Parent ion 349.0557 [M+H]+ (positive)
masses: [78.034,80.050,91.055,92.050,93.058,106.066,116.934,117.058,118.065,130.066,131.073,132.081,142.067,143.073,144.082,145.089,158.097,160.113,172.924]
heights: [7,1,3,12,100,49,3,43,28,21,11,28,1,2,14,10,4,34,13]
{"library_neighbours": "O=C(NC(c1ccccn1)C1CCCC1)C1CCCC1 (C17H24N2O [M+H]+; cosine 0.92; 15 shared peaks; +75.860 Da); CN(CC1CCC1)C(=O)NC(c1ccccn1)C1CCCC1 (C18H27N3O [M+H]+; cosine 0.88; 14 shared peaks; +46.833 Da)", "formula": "C16H17BrN2O2", "smiles": "O=C(NC(c1ccccn1)C1CCCC1)c1ccc(Br)o1", "instrument": "Bruker timsTOF Pro 2", "collision_energy": "60 eV", "ccs": "174.0"}
